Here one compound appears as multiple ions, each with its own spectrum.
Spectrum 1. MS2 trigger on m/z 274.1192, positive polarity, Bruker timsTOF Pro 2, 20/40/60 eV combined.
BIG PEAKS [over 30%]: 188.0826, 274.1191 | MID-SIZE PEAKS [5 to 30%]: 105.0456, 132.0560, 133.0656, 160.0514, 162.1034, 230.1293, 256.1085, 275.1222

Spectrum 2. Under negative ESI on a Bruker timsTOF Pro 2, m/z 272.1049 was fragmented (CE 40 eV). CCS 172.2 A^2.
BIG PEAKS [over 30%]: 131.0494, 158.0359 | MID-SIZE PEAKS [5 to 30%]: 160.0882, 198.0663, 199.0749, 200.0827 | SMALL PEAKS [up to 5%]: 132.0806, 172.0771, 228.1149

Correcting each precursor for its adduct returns 273.1119 from 274.1192 as [M+H]+, 273.1122 from 272.1049 as [M-H]-.
Neutral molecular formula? C14H15N3O3. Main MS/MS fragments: from the [M-H]- precursor, 228.1149 C13H14N3O-; 200.0827 C11H10N3O-; 198.0663 C11H8N3O-; 160.0882 C9H10N3-; 158.0359 C8H4N3O-. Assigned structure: CCn1cc2ccc(NC(=O)C3(C(=O)O)CC3)cc2n1.
